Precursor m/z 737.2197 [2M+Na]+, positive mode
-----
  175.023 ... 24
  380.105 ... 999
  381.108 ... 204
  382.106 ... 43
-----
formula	C18H19N3O3S
instrument	Bruker timsTOF Pro 2
collision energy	60 eV
ccs	262.4
